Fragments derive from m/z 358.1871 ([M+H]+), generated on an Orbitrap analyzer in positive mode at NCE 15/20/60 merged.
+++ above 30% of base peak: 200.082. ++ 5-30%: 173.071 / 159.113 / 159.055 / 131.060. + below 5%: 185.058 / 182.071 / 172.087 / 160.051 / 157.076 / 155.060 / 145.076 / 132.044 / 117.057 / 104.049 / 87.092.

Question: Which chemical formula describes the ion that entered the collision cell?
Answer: C18H24N5O3+
Question: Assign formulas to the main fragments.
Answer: 200.082 C11H10N3O+, 173.071 C10H9N2O+, 159.113 C7H15N2O2+, 159.055 C9H7N2O+, 131.060 C8H7N2+
Question: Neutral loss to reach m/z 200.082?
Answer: C7H14N2O2
Question: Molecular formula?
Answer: C18H23N5O3
Question: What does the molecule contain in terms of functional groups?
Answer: amide, alcohol, urea, benzene ring, piperazine, pyrazole
Question: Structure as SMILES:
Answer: Cc1ccn(-c2ccccc2NC(=O)N2CCN(C(=O)C(C)O)CC2)n1
